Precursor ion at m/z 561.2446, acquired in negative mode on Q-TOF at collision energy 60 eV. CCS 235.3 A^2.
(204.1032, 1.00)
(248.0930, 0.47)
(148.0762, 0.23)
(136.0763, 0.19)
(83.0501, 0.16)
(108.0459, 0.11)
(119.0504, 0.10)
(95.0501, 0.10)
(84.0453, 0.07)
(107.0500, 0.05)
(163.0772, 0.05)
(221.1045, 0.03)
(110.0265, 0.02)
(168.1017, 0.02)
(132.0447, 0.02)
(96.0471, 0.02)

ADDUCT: [2M-H]-
FORMULA: C14H19NO5
PRECURSOR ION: C28H37N2O10-
SMILES: CCc1ccc(C(COC)NC(=O)C2CC2C(=O)O)o1
NAME: 2-{[1-(5-ethylfuran-2-yl)-2-methoxyethyl]carbamoyl}cyclopropane-1-carboxylic acid
